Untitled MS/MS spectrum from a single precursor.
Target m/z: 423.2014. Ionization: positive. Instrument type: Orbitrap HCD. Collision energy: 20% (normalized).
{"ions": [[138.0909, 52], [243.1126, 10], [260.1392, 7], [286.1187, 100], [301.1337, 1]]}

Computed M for [M+H]+: 423.2014 - 1.0073 = 422.1941
Within 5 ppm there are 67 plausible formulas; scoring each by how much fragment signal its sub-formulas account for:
C17H27N8O3P -0.6 ppm, 100%
C16H23FN10O3 +0.6 ppm, 100%
C18H27ClN8O2 -1.0 ppm, 100%
C23H26N4O4 -3.0 ppm, 100%
Result: C23H26N4O4 (-3.0 ppm, RDBE 13). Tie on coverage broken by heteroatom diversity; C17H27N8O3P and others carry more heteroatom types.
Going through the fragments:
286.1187 C15H16N3O3+, loss of C8H11NO
260.1392 C14H18N3O2+, loss of C9H9NO2
243.1126 C14H15N2O2+, loss of C9H12N2O2
138.0909 C8H12NO+, loss of C15H15N3O3
Q: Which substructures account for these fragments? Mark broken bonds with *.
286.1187 *C(=O)NCCn1nc(-c2ccc(OCC)cc2)ccc1=O
260.1392 *NCCn1nc(-c2ccc(OCC)cc2)ccc1=O
243.1126 *CCn1nc(-c2ccc(OCC)cc2)ccc1=O
138.0909 *Nc1cc(C)ccc1OC
Output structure CCOc1ccc(-c2ccc(=O)n(CCNC(=O)Nc3cc(C)ccc3OC)n2)cc1, formula C23H26N4O4.
